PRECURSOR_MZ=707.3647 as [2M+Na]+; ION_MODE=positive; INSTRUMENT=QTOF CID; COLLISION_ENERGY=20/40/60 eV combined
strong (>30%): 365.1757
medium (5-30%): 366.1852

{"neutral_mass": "342.1867", "formula": "C16H24F2N4O2"}
